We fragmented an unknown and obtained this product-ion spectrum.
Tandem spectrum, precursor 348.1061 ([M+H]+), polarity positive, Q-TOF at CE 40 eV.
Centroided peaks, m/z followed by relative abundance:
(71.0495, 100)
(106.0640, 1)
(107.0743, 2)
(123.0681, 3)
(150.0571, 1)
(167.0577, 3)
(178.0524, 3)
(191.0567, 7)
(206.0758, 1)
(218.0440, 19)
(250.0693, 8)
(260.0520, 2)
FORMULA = C15H16F3NO5
SMILES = COC(=O)c1ccc(NC(=O)C2CCCO2)c(OCC(F)(F)F)c1
